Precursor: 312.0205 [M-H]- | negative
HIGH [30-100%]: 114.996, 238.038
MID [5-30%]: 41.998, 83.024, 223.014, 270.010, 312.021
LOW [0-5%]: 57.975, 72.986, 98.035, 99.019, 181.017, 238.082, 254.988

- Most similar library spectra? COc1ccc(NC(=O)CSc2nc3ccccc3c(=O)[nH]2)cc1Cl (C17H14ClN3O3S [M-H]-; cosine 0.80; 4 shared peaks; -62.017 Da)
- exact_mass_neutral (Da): 313.0288
- Formula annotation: C12H12ClN3O3S
- Precursor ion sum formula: C12H11ClN3O3S-
- Informative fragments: 41.998 = cyanate
- Output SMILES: c1(Cl)cc(NC(=O)CSc2nnc(C)o2)ccc1OC
- Instrument: Orbitrap ID-X
- CE: NCE 20%
